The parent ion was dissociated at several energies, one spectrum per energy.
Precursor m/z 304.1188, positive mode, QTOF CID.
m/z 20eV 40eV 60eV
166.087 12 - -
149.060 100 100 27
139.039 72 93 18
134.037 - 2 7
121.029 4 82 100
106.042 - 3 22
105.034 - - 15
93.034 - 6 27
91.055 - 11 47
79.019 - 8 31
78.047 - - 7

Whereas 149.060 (C9H9O2+) is the most intense fragment under gentle conditions, 121.029 (C7H5O2+) prevails under harsh ones.
adduct	[M+H]+
fragments	166.087 C9H12NO2+, 149.060 C9H9O2+, 139.039 C7H7O3+, 121.029 C7H5O2+, 106.042 C7H6O+, 105.034 C7H5O+, 93.034 C6H5O+, 91.055 C7H7+
formula	C16H17NO5
smiles	COc1ccc(C)cc1C(=O)NCc1cc(C(=O)O)c(C)o1
